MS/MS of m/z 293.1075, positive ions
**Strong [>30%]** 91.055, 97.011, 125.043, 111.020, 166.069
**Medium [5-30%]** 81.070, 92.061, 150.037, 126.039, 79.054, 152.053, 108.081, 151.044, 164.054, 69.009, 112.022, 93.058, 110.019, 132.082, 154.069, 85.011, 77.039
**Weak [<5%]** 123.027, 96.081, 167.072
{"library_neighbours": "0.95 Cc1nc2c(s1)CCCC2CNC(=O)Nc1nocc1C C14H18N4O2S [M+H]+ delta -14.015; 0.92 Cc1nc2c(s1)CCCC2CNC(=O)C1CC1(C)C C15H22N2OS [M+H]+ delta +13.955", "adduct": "[M+H]+", "formula": "C13H16N4O2S", "fragments": "166.069 C9H12NS+, 150.037 C8H8NS+, 125.043 C7H9S+, 111.020 C4H3N2O2+, 97.011 C5H5S+", "name": "3-[(2-methyl-4,5,6,7-tetrahydro-1,3-benzothiazol-4-yl)methyl]-1-(1,2-oxazol-3-yl)urea", "smiles": "Cc1nc2c(s1)CCCC2CNC(=O)Nc1ccon1", "instrument": "Bruker timsTOF Pro 2", "collision_energy": "60 eV", "ccs": "164.4"}
